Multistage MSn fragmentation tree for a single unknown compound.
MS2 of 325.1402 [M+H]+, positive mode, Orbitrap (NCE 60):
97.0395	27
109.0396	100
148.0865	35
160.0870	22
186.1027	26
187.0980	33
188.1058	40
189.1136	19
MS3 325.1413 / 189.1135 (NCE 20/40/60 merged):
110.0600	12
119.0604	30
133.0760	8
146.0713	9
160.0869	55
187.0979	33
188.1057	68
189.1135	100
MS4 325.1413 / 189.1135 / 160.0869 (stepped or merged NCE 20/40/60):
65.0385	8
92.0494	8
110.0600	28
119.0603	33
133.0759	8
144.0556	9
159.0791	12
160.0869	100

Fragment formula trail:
C16H17N6O2+, minus C6H4N2O2 gives C10H13N4+, minus CH3N gives C9H10N3+
Question: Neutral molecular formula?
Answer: C16H16N6O2
Question: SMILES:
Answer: Cn1cc(-c2cc(CNC(=O)Cn3ncccc3=O)ccn2)cn1
